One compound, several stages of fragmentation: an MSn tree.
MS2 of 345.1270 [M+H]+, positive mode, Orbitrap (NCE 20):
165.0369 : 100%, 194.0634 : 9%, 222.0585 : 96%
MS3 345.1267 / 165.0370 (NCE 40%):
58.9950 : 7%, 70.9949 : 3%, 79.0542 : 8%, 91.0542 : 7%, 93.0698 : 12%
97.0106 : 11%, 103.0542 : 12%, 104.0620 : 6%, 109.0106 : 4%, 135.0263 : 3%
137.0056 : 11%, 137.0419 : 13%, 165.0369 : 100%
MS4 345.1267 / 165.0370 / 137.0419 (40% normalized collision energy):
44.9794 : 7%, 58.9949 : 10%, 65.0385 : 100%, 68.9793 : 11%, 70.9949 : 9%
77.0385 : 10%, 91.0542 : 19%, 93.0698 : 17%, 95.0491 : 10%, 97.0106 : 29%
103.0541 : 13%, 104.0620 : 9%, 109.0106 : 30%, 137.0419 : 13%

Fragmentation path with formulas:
C18H21N2O3S+, minus C9H12N2O2 gives C9H9OS+, minus CO gives C8H9S+
Q: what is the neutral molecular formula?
C18H20N2O3S
Write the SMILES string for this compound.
COc1cccc(NC(=O)CNC(=O)c2cc3c(s2)CCCC3)c1
